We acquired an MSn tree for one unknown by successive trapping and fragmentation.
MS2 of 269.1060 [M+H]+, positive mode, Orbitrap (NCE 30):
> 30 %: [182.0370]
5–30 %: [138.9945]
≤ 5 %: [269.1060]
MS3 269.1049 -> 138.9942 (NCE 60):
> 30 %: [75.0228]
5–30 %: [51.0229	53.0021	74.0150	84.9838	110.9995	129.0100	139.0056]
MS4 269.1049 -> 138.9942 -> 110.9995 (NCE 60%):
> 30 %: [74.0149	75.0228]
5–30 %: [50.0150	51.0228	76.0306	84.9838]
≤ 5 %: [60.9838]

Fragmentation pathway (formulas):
C13H18ClN2O2+ -(C6H14N2O)-> C7H4ClO+ -(CO)-> C6H4Cl+
Question: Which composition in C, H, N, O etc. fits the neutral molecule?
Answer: C13H17ClN2O2
Question: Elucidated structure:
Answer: O=C(NCCN1CCOCC1)c1ccc(Cl)cc1
Question: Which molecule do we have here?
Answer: moclobemide
